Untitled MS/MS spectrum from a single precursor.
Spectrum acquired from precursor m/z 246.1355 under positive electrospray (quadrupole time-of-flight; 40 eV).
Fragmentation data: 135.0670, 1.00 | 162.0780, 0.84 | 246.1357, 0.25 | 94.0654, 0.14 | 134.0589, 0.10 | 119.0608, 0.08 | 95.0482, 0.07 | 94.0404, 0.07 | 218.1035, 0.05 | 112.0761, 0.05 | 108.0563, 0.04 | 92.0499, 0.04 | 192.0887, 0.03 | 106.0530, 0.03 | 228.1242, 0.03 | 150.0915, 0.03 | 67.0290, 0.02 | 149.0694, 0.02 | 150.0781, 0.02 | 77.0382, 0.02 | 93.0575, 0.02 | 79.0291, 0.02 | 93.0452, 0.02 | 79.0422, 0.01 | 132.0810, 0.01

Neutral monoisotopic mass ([M+H]+): 246.1355 - 1.0073 = 245.1282 Da
Formula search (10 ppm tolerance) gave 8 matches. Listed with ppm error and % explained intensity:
C12H15N5O +2.3 ppm, 98%
C9H16FN5O2 -2.4 ppm, 21%
C10H20N3O2P -4.4 ppm, 20%
C11H19NO5 +7.8 ppm, 12%
Scoring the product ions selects C12H15N5O (mass error +2.3 ppm, RDBE 8).
Assign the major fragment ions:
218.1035 C10H12N5O+, loss of ethylene (C2H4)
162.0780 C7H8N5+, loss of C5H8O
135.0670 C6H7N4+, loss of C6H9NO
95.0482 C6H7O+, loss of C6H9N5
94.0654 C6H8N+, loss of C6H8N4O
What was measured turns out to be C1CC12CN(c1ccc3nc(C)nn3n1)CC2O, i.e. C12H15N5O.
